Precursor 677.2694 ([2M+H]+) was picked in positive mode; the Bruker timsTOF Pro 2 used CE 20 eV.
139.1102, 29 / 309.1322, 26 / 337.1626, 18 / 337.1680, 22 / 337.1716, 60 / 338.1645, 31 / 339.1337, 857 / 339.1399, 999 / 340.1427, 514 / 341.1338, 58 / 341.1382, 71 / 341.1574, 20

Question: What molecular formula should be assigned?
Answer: C16H22N2O4S
Question: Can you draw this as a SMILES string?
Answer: C1COCCC12CCN(S(=O)(=O)c1cccc(C(N)=O)c1)C2C
